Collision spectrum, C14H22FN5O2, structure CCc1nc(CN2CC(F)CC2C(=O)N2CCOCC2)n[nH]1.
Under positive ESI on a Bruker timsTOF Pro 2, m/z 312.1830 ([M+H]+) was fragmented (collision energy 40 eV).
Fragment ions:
177.114 999 C9H13N4+
110.072 661 C5H8N3+
197.120 228 C9H14FN4+
98.072 67 C4H8N3+
100.075 59 C5H10NO+
185.072 41 C8H10FN2O2+
88.057 40 C4H7FN+
80.051 39
CCS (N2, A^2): 171.3
